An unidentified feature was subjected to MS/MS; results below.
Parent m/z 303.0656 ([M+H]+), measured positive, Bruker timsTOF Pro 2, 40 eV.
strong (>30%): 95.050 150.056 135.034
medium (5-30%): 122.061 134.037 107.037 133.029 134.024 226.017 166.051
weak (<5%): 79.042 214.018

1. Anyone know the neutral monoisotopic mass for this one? 302.0573
2. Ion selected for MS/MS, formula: C11H15N2O6S+
3. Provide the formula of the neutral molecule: C11H14N2O6S
4. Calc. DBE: 6
5. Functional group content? ester; amide; methoxy; sulfonamide; benzene ring
6. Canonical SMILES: COC(=O)CNS(=O)(=O)c1ccc(OC)c(C(N)=O)c1
